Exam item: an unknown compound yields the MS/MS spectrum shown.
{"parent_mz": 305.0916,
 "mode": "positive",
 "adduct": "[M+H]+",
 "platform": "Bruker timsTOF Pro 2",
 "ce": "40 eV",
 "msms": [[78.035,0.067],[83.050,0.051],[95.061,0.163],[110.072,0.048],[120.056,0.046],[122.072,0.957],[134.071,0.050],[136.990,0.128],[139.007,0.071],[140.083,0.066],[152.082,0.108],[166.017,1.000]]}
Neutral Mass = 304.0839
Precursor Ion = C13H14ClN6O+
Fragments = 166.017 C7H5ClN3+; 152.082 C7H10N3O+; 139.007 C6H4ClN2+; 136.990 C6H2ClN2+; 122.072 C6H8N3+
Formula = C13H13ClN6O
Rdbe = 10
Groups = aniline nitrogen, nitrile, pyridine, aryl chloride
Smiles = C1(CNc2ccc(Cl)c(C#N)n2)CCOC1c1ncn[nH]1
